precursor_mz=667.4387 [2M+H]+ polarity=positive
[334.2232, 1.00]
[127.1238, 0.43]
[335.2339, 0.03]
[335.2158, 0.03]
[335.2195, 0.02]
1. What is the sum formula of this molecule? C17H27N5O2
2. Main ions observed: 334.2232 C17H28N5O2+, 127.1238 C7H15N2+
3. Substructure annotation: tertiary amine, urea, piperazine
4. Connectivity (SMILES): CC(C)C(NC(=O)N1CCN(C2CC2)CC1)c1nc(C2CC2)no1
5. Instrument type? Bruker timsTOF Pro 2
6. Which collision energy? 20 eV
